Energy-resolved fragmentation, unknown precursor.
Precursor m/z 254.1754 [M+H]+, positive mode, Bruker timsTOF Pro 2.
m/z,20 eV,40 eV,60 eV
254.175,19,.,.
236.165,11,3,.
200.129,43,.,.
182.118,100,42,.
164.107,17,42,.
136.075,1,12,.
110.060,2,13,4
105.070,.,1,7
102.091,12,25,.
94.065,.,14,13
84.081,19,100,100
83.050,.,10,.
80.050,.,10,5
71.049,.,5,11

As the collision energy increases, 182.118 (C10H16NO2+) gives way to 84.081 (C5H10N+) as the dominant ion.
{"formula": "C14H23NO3", "smiles": "O=C(N1CCCC(OCC2CC2)C1)C1(O)CCC1"}
